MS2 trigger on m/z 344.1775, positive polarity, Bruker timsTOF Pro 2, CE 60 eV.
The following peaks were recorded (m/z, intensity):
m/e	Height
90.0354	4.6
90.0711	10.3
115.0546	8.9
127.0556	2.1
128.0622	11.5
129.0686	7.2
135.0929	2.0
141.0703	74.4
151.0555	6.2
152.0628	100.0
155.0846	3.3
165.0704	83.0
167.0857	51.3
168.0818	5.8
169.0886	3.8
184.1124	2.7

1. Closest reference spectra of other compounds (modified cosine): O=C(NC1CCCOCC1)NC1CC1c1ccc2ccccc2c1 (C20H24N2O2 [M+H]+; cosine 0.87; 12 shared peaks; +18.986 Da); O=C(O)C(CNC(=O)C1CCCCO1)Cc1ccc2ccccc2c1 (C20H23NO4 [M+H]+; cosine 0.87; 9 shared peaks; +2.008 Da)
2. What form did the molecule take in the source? [M+H]+
3. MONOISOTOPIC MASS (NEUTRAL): 343.1696
4. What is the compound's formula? C19H22FN3O2
5. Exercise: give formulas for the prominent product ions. 167.0857 C13H11+; 165.0704 C13H9+; 152.0628 C7H7FN3+; 141.0703 C11H9+; 129.0686 C10H9+; 128.0622 C5H7FN3+; 90.0711 C4H9FN+; 90.0354 C3H5FNO+
6. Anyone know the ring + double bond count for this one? 10
7. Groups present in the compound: amide; urea; benzene ring
8. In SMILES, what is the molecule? c1cccc2cc(C3CC3NC(=O)NC(C)C(=O)NCCF)ccc12
